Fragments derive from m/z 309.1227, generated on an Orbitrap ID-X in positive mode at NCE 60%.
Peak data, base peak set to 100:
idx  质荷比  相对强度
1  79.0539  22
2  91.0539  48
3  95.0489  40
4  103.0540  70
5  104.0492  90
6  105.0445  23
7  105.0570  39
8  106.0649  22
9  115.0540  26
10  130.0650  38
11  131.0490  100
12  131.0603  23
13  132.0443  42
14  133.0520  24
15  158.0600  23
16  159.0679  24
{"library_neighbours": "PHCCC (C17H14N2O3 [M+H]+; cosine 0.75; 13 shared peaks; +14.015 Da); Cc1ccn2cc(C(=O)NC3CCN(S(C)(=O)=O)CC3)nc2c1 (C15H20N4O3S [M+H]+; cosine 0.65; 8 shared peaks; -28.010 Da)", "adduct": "[M+H]+", "neutral_mass": "308.1161", "candidate_formulas": "C12H17N6O2P (+1.2 ppm), C13H16F4N2O2 (+2.1 ppm), C18H16N2O3 (-2.2 ppm), C11H21FN4OS2 (+4.4 ppm); 23 CHNOPSFCl formulas within 5 ppm", "formula": "C18H16N2O3", "diagnostic_ions": "91.0539 = benzyl/tropylium", "smiles": "c1cccc(OCC#C)c1C=NNC(=O)C(O)c1ccccc1"}
